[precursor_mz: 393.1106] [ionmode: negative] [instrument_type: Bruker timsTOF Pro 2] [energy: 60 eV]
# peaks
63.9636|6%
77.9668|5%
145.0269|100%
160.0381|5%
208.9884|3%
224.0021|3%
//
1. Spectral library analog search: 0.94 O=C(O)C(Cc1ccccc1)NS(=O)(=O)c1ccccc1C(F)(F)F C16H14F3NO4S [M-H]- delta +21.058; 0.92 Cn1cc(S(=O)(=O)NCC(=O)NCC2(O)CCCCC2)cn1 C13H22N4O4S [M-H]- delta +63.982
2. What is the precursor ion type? [M-H]-
3. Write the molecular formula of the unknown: C16H21F3N2O4S
4. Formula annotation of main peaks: 208.9884 C7H4F3O2S-; 145.0269 C7H4F3-; 77.9668 NO2S-; 63.9636 O2S-
5. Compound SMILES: CCN(CC(=O)O)C1CCN(S(=O)(=O)c2ccccc2C(F)(F)F)CC1
